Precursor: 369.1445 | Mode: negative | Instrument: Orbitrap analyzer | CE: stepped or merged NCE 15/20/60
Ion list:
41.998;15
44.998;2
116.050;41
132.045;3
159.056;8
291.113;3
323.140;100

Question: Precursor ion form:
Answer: [M+HCOO]-
Question: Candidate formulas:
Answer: C13H21N6O2P (-0.2 ppm), C14H20F4N2O2 (+0.6 ppm), C11H21F5N2O3 (-2.9 ppm), C19H20N2O3 (-3.4 ppm), C15H16N8O (+4.9 ppm); 22 CHNOPSFCl formulas within 5 ppm
Question: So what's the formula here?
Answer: C19H20N2O3
Question: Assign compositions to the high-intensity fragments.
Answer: 323.140 C19H19N2O3-, 291.113 C18H15N2O2-, 159.056 C9H7N2O-, 116.050 C8H6N-, 41.998 CNO-
Question: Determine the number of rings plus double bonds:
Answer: 11
Question: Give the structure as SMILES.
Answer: COc1cccc(C(CNC(=O)c2cc3ccccc3[nH]2)OC)c1
